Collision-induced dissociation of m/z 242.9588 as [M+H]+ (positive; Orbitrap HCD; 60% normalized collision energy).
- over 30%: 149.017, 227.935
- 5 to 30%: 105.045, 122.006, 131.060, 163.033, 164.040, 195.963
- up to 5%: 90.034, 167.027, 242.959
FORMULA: C8H7BrN2S
FRAGMENTS: 227.935 C7H5BrN2S+, 195.963 C7H5BrN2+, 164.040 C8H8N2S+, 163.033 C8H7N2S+, 149.017 C7H5N2S+
SMILES: CSc1nc2ccc(Br)cc2[nH]1
